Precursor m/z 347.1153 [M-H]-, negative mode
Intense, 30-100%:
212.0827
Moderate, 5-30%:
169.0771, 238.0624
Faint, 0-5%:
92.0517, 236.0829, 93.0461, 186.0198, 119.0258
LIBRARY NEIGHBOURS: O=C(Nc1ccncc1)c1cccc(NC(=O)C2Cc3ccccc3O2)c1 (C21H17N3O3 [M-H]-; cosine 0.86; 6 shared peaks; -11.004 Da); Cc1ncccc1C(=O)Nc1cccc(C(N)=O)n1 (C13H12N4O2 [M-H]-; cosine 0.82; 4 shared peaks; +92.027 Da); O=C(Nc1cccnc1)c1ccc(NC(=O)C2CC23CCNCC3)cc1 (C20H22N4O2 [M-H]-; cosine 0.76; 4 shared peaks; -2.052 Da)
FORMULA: C19H16N4O3
FRAGMENTS: 238.0624 C13H8N3O2-, 212.0827 C12H10N3O-, 169.0771 C11H9N2-, 92.0517 C6H6N-
SMILES: O=C(Nc1ccncc1)c1cccc(NC(=O)c2conc2C2CC2)c1
INSTRUMENT: Bruker timsTOF Pro 2
COLLISION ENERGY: 40 eV
CCS: 187.4
